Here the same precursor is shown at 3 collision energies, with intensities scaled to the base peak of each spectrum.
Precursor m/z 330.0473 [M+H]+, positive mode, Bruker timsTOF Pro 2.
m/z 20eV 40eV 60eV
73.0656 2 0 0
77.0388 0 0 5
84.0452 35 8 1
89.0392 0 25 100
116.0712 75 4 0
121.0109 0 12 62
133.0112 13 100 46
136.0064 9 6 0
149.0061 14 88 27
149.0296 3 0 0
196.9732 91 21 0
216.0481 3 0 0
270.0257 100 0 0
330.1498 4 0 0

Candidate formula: C13H15NO5S2
Please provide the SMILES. c1ccc2c(S(=O)(=O)NC(C)(CO)C(=O)OC)csc2c1
